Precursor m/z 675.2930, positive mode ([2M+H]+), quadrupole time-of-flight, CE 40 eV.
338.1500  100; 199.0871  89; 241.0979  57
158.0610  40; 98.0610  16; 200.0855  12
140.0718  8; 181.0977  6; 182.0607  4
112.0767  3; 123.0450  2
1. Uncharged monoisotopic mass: 337.1426
2. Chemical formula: C19H19N3O3
3. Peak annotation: 338.1500 C19H20N3O3+, 241.0979 C14H13N2O2+, 199.0871 C12H11N2O+, 181.0977 C9H13N2O2+, 98.0610 C5H8NO+
4. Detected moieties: lactam, benzene ring
5. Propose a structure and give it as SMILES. O=C1CCCC(Cc2nc(COc3ccc4ccccc4c3)no2)N1
